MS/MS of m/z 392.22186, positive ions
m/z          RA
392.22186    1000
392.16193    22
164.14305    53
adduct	[M]+
formula	C25H30NO3+
class	Benzene and substituted derivatives / Diphenylmethanes
groups	ester, alcohol, quaternary ammonium, benzene ring, piperidine, pyrrolidine
smiles	C1CC2CC(OC(=O)C(O)(c3ccccc3)c3ccccc3)CC1[N+]21CCCC1
name	Trospium
instrument	Orbitrap ID-X
collision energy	20% (normalized)
